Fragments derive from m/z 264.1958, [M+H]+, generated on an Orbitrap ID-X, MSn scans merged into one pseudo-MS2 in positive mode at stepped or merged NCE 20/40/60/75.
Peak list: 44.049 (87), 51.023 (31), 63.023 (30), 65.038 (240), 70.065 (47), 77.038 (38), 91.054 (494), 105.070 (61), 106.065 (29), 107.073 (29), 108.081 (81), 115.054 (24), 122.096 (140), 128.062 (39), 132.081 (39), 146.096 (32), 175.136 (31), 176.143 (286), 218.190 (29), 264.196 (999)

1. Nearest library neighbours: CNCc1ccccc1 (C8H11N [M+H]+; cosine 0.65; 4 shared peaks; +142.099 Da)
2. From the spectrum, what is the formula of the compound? C16H25NO2
3. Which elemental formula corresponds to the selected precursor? C16H26NO2+
4. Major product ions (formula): 176.143 C12H18N+; 122.096 C8H12N+; 108.081 C7H10N+; 105.070 C8H9+; 91.054 C7H7+; 70.065 C4H8N+; 65.038 C5H5+; 44.049 C2H6N+
5. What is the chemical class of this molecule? Organoheterocyclic compounds / Indoles and derivatives
6. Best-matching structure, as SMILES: C12CCC3CN(C)C(C4OC(=O)C1C4C(C)C)C32C
7. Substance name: Dendrobine
8. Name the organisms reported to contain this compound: Dendrobium nobile, Dendrobium linawianum and others
